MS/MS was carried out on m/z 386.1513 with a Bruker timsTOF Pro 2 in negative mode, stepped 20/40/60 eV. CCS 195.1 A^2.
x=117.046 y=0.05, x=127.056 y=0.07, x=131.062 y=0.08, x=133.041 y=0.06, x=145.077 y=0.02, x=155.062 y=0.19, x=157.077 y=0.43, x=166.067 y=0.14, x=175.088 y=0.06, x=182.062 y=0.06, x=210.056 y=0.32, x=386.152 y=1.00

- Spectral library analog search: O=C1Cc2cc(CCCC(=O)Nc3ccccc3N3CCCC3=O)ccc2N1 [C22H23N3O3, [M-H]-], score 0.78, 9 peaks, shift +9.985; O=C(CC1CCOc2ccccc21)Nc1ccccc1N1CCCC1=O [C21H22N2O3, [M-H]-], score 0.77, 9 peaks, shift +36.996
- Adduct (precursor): [M-H]-
- What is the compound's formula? C23H21N3O3
- Key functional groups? amide; lactam; benzene ring
- Structure, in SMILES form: O=C(CNC(=O)c1ccc2ccccc2c1)Nc1ccccc1N1CCCC1=O
- Compound: 2-[(naphthalen-2-yl)formamido]-N-[2-(2-oxopyrrolidin-1-yl)phenyl]acetamide
